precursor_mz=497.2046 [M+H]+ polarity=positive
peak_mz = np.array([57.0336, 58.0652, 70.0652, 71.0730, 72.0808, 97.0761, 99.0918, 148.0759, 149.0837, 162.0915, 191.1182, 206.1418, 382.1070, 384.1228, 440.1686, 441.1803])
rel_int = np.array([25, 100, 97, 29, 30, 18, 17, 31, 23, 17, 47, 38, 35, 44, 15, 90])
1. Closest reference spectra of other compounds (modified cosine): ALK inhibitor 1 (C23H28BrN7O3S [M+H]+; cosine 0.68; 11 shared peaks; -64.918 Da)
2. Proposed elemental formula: C25H29ClN6O3
3. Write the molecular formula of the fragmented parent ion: C25H30ClN6O3+
4. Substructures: amide; methoxy; tertiary amine; aniline nitrogen; benzene ring; piperazine; pyrimidine
5. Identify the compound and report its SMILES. O=C(CC)Nc1cccc(Oc2nc(Nc3ccc(N4CCN(C)CC4)cc3OC)ncc2Cl)c1
6. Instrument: Orbitrap ID-X
7. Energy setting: NCE 45
